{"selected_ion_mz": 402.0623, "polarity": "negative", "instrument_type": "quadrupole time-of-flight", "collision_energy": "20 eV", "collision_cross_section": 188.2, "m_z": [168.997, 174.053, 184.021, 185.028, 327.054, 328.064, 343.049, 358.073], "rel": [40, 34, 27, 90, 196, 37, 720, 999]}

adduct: [M-H]-
neutral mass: 403.0701
fragments: 358.073 C16H15F3NO3S-, 185.028 C8H9O3S-, 174.053 C8H7F3N-, 168.997 C7H5O3S-
formula: C17H16F3NO5S
smiles: COc1ccc(CC(=O)O)cc1S(=O)(=O)Nc1ccc(C)c(C(F)(F)F)c1
